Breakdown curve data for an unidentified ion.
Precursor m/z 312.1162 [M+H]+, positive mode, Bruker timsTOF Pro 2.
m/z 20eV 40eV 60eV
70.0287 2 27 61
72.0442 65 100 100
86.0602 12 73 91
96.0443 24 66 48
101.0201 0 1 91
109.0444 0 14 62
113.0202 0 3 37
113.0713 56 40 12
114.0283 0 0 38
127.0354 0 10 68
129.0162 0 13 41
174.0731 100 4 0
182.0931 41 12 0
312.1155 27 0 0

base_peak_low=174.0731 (C8H10F2NO+); base_peak_high=72.0442 (C3H6NO+)
formula	C14H15F2N3O3
name	1-[2-(2,4-difluorophenoxy)ethyl]-3-(3,5-dimethyl-1,2-oxazol-4-yl)urea
smiles	Cc1noc(C)c1NC(=O)NCCOc1ccc(F)cc1F
